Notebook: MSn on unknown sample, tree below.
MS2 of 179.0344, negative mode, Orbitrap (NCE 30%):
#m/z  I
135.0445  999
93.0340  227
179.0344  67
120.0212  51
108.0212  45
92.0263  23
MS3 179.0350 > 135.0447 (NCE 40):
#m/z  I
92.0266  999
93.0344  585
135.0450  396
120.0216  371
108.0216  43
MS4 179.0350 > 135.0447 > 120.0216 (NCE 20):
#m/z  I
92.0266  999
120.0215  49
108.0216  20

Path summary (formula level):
C9H7O4- -(CO2)-> C8H7O2- -(CH3)-> C7H4O2-
Q: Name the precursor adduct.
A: [M-H]-
Q: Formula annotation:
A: C9H8O4
Q: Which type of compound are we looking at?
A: Organooxygen compounds / Carbonyl compounds
Q: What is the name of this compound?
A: 5-Acetylsalicylic acid
Q: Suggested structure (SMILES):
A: CC(=O)c1ccc(O)c(C(=O)O)c1
